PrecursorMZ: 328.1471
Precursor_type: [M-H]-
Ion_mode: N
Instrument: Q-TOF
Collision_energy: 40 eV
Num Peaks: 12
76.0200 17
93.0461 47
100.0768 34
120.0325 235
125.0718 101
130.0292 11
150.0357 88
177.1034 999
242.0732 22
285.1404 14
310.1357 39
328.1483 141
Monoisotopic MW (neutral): 329.1540. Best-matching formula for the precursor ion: C18H19FN3O2-. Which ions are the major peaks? 310.1357 C18H17FN3O-, 177.1034 C10H13N2O-, 150.0357 C8H5FNO-, 120.0325 C6H4N2O-, 100.0768 C5H10NO-, 93.0461 C5H5N2-. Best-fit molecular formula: C18H20FN3O2. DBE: 10. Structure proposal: c1cc(NC(=O)C(C)(C)C)ncc1C(=O)Nc1cc(F)ccc1C. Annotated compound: 6-(2,2-dimethylpropanamido)-N-(5-fluoro-2-methylphenyl)pyridine-3-carboxamide.
